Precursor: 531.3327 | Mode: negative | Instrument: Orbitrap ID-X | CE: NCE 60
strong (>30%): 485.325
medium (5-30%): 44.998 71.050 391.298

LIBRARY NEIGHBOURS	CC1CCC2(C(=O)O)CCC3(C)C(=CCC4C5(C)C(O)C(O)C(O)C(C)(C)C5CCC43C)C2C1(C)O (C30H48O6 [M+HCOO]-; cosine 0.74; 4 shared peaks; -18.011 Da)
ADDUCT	[M+HCOO]-
NEUTRAL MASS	486.3345
FORMULA	C30H46O5
FRAGMENTS	485.325 C30H45O5-, 71.050 C4H7O-, 44.998 CHO2-
CLASS	Prenol lipids / Triterpenoids
NP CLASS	Terpenoids / Triterpenoids / Oleanane triterpenoids
SMILES	CC1(C)CCC2(C(=O)O)CCC3(C)C(=CCC4C5(C)C(=O)CC(O)C(C)(CO)C5CCC43C)C2C1
NAME	1-oxo-3beta,23-dihydroxyolean-12-en-28-oic acid
